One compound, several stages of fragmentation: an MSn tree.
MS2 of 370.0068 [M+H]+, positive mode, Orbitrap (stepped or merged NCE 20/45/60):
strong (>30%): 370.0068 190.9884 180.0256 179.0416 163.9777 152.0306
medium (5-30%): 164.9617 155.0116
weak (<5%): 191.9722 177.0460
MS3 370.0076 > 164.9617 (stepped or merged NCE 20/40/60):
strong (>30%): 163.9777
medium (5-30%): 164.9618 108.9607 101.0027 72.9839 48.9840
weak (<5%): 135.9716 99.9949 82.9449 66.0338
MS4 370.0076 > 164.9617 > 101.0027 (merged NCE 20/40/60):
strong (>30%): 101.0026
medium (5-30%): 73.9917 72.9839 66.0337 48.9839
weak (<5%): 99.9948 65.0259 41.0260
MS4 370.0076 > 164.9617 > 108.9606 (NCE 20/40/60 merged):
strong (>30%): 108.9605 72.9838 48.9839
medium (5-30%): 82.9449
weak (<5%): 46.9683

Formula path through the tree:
C14H8Cl2F2N5O+ -(C10H5F2N3)-> C4H3Cl2N2O+ -(CN2O)-> C3H3Cl2+
formula: C14H7Cl2F2N5O
smiles: O=c1c(Cl)c(Cl)cnn1-c1cc(Nc2c(F)cccc2F)ncn1
